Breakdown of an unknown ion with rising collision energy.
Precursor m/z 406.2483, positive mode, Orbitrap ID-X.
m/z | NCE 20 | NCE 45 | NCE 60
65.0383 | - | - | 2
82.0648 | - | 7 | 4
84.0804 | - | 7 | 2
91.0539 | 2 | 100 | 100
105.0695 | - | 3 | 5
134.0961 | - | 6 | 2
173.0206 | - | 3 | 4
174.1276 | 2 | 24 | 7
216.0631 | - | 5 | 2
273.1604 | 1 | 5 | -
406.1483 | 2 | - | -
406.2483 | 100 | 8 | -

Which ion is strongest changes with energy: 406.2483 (C25H32N3O2+) at the low end, 91.0539 (C7H7+) at the high end.
PRECURSOR_TYPE: [M+H]+
MolecularFormula: C25H31N3O2
Can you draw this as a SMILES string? C1CN(Cc2ccccc2)CCC1NC(=O)C1CC(=O)N(CCc2ccccc2)C1
What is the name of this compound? N-(1-BENZYLPIPERIDIN-4-YL)-5-OXO-1-(2-PHENYLETHYL)PYRROLIDINE-3-CARBOXAMIDE
